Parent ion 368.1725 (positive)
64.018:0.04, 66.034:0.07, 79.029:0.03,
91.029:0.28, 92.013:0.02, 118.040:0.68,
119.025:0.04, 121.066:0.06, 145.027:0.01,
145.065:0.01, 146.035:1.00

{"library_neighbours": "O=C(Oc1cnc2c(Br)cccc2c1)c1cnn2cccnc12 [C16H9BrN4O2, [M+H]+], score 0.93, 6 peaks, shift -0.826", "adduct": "[M+H]+", "formula": "C19H21N5O3", "groups": "amide; methoxy; benzene ring; pyrazole; pyrimidine", "smiles": "COc1ccc(CC(C)CNC(=O)c2ccnc3c(C(N)=O)cnn23)cc1", "instrument": "Bruker timsTOF Pro 2", "collision_energy": "60 eV", "ccs": "178.3"}
